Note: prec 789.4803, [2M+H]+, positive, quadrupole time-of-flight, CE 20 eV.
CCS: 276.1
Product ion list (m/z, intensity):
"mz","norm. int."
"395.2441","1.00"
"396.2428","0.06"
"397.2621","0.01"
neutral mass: 394.2369
formula: C23H30N4O2
precursor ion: C46H61N8O4+
